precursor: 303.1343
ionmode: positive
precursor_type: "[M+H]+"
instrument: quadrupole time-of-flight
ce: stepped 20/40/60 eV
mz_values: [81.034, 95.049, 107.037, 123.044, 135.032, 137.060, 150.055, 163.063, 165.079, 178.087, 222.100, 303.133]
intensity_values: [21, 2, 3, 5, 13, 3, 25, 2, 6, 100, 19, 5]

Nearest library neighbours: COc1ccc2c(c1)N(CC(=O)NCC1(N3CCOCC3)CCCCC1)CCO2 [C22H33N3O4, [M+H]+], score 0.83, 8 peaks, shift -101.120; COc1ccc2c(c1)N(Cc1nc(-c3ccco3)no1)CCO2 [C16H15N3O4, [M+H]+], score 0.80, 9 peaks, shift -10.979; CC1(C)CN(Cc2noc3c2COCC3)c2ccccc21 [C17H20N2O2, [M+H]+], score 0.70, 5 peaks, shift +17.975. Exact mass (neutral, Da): 302.1267. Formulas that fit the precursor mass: C16H18N2O4 (+1.2 ppm), C15H23ClO4 (-4.8 ppm), C10H20F2N2O6 (-6.4 ppm), C8H23ClN6O2S (-7.1 ppm); 41 CHNOPSFCl formulas within 10 ppm. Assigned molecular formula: C16H18N2O4. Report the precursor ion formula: C16H19N2O4+. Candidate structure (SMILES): COc1ccc2c(c1)N(CC(=O)NCc1ccco1)CCO2.
